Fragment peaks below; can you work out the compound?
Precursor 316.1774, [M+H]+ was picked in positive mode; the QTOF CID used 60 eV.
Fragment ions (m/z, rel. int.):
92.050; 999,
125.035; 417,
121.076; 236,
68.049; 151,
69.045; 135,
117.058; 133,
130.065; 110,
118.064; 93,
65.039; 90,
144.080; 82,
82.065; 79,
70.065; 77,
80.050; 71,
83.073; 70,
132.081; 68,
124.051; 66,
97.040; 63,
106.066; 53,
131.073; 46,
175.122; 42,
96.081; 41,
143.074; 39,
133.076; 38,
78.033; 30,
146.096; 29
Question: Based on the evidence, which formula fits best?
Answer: C16H21N5O2
Question: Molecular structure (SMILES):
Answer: Cn1cc(C(=O)NC2CCN(Cc3ccccn3)CC2)[nH]c1=O
